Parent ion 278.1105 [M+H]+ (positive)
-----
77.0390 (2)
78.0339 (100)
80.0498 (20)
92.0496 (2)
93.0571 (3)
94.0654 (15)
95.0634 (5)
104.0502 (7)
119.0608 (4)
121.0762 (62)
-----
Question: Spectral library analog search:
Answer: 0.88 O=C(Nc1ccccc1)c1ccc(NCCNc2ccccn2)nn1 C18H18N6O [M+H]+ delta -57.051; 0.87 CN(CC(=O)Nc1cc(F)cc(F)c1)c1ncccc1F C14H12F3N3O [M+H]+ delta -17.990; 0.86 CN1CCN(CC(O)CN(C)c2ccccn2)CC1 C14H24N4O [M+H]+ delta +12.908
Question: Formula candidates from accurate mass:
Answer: C14H13F2N3O (+2.0 ppm), C9H13F6N3 (+6.7 ppm), C7H10F3N9 (+7.6 ppm), C9H19F3NO3P (-8.1 ppm); 22 CHNOPSFCl formulas within 10 ppm
Question: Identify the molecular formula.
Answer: C14H13F2N3O
Question: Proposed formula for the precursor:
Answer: C14H14F2N3O+
Question: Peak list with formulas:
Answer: 121.0762 C7H9N2+; 80.0498 C5H6N+; 78.0339 C5H4N+
Question: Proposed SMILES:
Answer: CN(CC(=O)Nc1cc(F)cc(F)c1)c1ccccn1
Question: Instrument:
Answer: Bruker timsTOF Pro 2
Question: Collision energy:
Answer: 60 eV
Question: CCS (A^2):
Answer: 163.2
